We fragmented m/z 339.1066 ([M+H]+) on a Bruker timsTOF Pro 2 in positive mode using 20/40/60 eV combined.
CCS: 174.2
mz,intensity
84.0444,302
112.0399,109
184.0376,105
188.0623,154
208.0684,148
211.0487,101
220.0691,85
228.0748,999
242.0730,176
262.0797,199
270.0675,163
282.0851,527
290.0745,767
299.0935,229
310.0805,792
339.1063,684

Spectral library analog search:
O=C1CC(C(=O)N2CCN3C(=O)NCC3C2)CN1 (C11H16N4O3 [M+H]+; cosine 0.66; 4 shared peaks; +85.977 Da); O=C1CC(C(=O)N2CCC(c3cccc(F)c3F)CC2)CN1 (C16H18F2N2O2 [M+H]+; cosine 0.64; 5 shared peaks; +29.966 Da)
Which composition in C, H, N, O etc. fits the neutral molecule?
C15H13F3N4O2
What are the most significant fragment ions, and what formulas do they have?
310.0805 C14H11F3N3O2+, 290.0745 C14H10F2N3O2+, 282.0851 C13H11F3N3O+, 228.0748 C10H9F3N3+, 84.0444 C4H6NO+
Give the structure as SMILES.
O=C1CC(C(=O)Nc2cnn(-c3ccccc3)c2C(F)(F)F)CN1
